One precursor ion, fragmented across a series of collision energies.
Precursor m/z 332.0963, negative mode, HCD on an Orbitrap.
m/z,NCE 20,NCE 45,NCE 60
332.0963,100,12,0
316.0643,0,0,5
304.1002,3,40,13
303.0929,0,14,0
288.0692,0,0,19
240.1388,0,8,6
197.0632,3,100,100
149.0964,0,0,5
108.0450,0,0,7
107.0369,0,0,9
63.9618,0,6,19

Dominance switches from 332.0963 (C17H18NO4S-) to 197.0632 (C10H13O2S-) across the collision energy range.
1. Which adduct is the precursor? [M-H]-
2. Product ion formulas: 304.1002 C16H18NO3S-; 303.0929 C16H17NO3S-; 288.0692 C15H14NO3S-; 197.0632 C10H13O2S-; 63.9618 O2S-
3. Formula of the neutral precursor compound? C17H19NO4S
4. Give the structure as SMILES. CC(C)(C)c1ccc(S(=O)(=O)Nc2ccc3c(c2)OCO3)cc1
